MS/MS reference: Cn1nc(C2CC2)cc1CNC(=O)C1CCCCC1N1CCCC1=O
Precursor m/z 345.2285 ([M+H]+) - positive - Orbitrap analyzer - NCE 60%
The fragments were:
major, above 30% of base peak: m/z 81.0696, 109.0645
moderate, 5-30%: m/z 79.0539, 86.0597, 94.0648, 135.0914
minor, below 5%: m/z 67.0539
